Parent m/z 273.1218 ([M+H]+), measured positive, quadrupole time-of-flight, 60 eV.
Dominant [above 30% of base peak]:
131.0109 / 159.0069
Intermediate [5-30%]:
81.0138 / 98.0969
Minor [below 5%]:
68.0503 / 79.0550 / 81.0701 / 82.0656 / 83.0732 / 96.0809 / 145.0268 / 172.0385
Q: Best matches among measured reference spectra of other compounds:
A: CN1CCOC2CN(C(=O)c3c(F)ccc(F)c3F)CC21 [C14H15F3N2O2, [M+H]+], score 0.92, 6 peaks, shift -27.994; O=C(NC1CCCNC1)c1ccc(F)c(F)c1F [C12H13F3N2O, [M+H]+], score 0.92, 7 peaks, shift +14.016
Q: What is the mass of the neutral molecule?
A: 272.1136
Q: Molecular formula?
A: C13H15F3N2O
Q: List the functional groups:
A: amide; secondary amine; benzene ring; piperidine; aryl fluoride
Q: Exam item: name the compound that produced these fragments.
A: 2,4,6-trifluoro-N-(4-methylpiperidin-3-yl)benzamide
Q: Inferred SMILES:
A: CC1CCNCC1NC(=O)c1c(F)cc(F)cc1F
